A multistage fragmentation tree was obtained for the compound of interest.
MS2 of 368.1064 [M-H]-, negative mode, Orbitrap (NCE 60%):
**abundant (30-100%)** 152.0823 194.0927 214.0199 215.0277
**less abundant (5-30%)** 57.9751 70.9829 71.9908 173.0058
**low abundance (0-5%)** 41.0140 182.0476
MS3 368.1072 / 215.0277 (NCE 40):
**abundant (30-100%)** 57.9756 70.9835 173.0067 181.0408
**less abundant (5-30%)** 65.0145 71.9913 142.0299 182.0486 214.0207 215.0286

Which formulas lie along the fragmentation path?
C19H18N3O3S-, minus C8H11NO2 gives C11H7N2OS-
formula: C19H19N3O3S
smiles: CC(=O)N1CCC(C(=O)Nc2nc(-c3cc4ccccc4o3)cs2)CC1
